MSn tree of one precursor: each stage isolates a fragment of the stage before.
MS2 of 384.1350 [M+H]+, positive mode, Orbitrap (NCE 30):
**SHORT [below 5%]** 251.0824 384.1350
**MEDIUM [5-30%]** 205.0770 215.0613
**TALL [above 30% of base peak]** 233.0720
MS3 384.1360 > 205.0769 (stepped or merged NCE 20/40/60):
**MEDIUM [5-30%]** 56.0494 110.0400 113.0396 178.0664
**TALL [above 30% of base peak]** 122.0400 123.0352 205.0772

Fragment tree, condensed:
C20H19FN3O4+ -(C9H9NO3)-> C11H10FN2O+
- Elemental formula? C20H18FN3O4
- 2D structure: CCOc1cn(-c2ccc(F)cc2)nc1C(=O)Nc1ccc2c(c1)OCCO2
